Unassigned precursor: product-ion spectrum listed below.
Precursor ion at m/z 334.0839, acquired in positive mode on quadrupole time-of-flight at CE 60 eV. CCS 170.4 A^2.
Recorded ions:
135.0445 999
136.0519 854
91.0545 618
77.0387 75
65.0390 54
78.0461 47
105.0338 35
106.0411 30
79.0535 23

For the [M+H]+ case the neutral comes to 334.0839 - 1.0073 = 333.0766 Da.
81 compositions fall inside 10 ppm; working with C13H14F3N3O2S (+2.2 ppm; RDBE 7).
Diagnostic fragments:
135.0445 C8H7O2+, loss of C5H8F3N3S
105.0338 C7H5O+, loss of C6H10F3N3OS
91.0545 C7H7+, loss of C6H8F3N3O2S; benzyl/tropylium
77.0387 C6H5+, loss of C7H10F3N3O2S; phenyl
Formula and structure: C13H14F3N3O2S; COc1cccc(CNc2nnc(CC(F)(F)F)s2)c1OC
